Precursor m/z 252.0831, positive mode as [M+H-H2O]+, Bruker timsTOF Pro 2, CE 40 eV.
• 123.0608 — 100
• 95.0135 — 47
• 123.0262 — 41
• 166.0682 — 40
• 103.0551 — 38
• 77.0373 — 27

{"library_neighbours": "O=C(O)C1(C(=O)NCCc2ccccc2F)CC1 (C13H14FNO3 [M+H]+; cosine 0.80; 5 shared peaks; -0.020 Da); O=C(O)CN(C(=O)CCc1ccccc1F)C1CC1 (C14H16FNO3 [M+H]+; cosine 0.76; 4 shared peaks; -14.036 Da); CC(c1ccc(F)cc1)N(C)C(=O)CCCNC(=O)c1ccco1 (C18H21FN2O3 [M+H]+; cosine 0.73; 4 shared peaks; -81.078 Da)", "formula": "C13H13F2NO3", "precursor_ion": "C13H12F2NO2+", "groups": "carboxylic acid; amide; benzene ring; aryl fluoride", "smiles": "C1CC1(C(=O)O)C(=O)NCCc1c(F)cccc1F"}
